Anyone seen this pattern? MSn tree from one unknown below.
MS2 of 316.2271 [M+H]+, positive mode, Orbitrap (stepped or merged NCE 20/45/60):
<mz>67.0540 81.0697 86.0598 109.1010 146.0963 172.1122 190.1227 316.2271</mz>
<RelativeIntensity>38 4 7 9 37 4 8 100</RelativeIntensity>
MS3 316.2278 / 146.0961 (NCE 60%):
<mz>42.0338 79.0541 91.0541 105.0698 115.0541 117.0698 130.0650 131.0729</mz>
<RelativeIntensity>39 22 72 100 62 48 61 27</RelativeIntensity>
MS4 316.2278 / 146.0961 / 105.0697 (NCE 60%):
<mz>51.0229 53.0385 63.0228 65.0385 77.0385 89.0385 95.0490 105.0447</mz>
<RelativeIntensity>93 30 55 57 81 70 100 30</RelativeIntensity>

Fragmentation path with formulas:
C20H30NO2+, minus C10H18O2 gives C10H12N+, minus C2H3N gives C8H9+
Formula: C20H29NO2
Smiles: OC(COCC1CC2CCC1C2)CN1CCc2ccccc2C1
